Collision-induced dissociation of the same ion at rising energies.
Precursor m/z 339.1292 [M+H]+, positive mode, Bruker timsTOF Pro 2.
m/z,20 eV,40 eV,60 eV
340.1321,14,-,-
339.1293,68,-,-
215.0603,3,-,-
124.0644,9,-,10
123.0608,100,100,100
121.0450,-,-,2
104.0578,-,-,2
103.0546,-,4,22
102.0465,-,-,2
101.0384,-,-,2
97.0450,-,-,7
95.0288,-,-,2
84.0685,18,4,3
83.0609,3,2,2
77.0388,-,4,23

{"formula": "C15H19FN4O2S", "smiles": "Cc1cc(CN2CCN(S(=O)(=O)c3cc[nH]n3)CC2)ccc1F"}
